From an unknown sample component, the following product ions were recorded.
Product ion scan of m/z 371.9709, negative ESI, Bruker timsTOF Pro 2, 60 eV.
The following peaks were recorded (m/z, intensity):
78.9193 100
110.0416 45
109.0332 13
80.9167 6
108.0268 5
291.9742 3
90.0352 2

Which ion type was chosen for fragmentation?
[M-H]-
Molecular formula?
C14H13BrFNO3S
Give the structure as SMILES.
c1cc(NS(=O)(=O)c2cc(Br)c(C)cc2OC)ccc1F
